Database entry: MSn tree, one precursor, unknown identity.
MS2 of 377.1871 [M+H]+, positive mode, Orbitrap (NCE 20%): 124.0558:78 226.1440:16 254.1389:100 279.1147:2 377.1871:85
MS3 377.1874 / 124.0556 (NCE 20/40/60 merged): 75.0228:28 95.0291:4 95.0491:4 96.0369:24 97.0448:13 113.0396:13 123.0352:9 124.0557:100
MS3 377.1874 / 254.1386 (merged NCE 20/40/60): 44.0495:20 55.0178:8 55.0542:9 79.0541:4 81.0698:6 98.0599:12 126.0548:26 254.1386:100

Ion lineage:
C20H26FN2O4+, minus C13H19NO4 gives C7H7FN+
C20H26FN2O4+, minus C7H6FN gives C13H20NO4+
Question: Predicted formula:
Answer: C20H25FN2O4
Question: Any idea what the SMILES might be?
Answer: c1(F)ccc(N2CC(C(=O)N3CCOCC4(CCOCC4)C3)CC2=O)cc1
